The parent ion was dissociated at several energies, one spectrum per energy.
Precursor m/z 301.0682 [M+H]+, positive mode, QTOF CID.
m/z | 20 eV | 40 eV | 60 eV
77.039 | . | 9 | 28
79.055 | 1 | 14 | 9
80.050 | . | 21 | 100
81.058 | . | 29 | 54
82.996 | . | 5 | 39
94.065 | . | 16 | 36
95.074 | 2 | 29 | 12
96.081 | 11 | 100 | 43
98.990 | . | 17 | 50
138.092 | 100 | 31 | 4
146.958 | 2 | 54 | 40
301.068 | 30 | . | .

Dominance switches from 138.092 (C8H12NO+) to 80.050 (C5H6N+) across the collision energy range.
Q: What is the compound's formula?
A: C12H16N2O3S2
Q: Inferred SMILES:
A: CC(Cc1c(C)noc1C)NS(=O)(=O)c1cccs1
